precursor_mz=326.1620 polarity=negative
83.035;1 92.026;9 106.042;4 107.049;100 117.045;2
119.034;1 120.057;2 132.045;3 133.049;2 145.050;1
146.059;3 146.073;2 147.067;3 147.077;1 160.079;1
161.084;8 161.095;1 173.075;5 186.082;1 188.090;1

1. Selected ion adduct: [M-H]-
2. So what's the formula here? C17H21N5O2
3. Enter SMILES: CCc1cc(NCC(O)COc2cccc(C)c2)n2ncnc2n1
4. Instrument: Bruker timsTOF Pro 2
5. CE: 60 eV
6. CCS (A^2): 187.1
